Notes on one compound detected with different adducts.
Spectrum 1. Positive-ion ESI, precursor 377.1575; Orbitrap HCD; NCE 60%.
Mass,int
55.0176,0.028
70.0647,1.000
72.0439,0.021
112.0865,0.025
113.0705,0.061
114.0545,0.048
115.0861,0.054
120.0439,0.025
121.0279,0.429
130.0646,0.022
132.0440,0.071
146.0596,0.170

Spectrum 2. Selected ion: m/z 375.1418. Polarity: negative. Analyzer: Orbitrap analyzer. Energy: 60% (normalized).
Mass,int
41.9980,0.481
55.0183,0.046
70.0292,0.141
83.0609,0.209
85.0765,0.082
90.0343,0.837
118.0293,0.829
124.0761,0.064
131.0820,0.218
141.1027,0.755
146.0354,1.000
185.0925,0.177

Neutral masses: 376.1502 from 377.1575 as [M+H]+, 376.1491 from 375.1418 as [M-H]-.
{"formula": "C16H20N6O5", "fragments": "from the [M-H]- precursor, 146.0354 C7H4N3O-; 141.1027 C7H13N2O-; 131.0820 C5H11N2O2-; 83.0609 C4H7N2-; 41.9980 CNO-", "smiles": "NC(=O)NCCCC(NC(=O)CCn1nnc2ccccc2c1=O)C(=O)O"}
